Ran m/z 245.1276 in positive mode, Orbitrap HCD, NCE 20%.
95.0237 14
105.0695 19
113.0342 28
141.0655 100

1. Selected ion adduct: [M+H]+
2. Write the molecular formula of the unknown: C14H16N2O2
3. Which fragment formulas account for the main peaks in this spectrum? 141.0655 C6H9N2O2+, 113.0342 C4H5N2O2+, 105.0695 C8H9+
4. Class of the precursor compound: Organoheterocyclic compounds > Azoles > Imidazoles
5. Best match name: Etomidate
6. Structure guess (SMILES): CCOC(=O)c1cncn1C(C)c1ccccc1
